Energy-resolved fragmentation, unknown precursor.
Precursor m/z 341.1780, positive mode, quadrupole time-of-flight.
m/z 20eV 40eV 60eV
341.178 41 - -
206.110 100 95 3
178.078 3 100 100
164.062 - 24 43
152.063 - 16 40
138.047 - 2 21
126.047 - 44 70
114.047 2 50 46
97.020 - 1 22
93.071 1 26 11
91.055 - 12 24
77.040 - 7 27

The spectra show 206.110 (C11H13FN3+) as the strongest signal at low energy, with 178.078 (C9H9FN3+) taking its place at high energy.
Adduct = [M+H]+
Fragments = 206.110 C11H13FN3+, 178.078 C9H9FN3+, 164.062 C8H7FN3+, 152.063 C7H7FN3+, 138.047 C6H5FN3+, 126.047 C5H5FN3+, 114.047 C4H5FN3+, 97.020 C4H2FN2+
Formula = C19H21FN4O
Smiles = CN(C(=O)c1ccccc1)C1CC2CCC(C1)N2c1ncc(F)cn1
